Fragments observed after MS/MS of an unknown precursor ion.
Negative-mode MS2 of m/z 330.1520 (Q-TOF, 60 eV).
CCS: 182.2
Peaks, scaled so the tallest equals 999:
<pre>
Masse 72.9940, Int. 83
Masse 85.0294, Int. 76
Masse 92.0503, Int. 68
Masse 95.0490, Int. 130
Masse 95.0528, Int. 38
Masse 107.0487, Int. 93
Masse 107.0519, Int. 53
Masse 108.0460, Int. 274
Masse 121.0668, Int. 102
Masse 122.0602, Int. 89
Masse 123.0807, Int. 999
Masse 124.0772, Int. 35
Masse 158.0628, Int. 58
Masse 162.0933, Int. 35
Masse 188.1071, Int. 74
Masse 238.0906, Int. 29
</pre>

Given [M-H]-, one obtains M = 330.1520 + 1.0073 = 331.1593 Da.
Mass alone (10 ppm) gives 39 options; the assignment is C16H23F2NO4, error -0.7 ppm, RDBE 5.
Fragment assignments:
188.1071 C12H14NO-, loss of C4H8F2O3
123.0807 C8H11O-, loss of C8H11F2NO3
122.0602 C7H8NO-, loss of C9H14F2O3
108.0460 C6H6NO-, loss of C10H16F2O3
107.0487 C7H7O-, loss of C9H15F2NO3
95.0490 C6H7O-, loss of C10H15F2NO3
92.0503 C6H6N-, loss of C10H16F2O4
85.0294 C4H5O2-, loss of C12H17F2NO2
72.9940 C2HO3-, loss of C14H21F2NO
Structure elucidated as C1CC(C(=O)O)OC1C1CCN(C(=O)C2(C(C)(F)F)CC2)CC1; its formula is C16H23F2NO4.
